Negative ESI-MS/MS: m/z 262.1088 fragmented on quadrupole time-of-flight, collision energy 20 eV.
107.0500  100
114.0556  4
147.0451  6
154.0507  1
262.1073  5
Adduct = [M-H]-
Neutral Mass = 263.1158
Candidate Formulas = C14H17NO4 (+1.2 ppm), C15H13N5 (-3.9 ppm), C12H22FNS2 (-6.4 ppm), C5H16F3N7S (+7.9 ppm), C12H14FN5O (-8.2 ppm); 14 CHNOPSFCl formulas within 10 ppm
Formula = C14H17NO4
Precursor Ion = C14H16NO4-
Fragments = 147.0451 C9H7O2-; 114.0556 C5H8NO2-; 107.0500 C7H7O-
Smiles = Cc1ccccc1OCC(=O)N1CCCC1C(=O)O
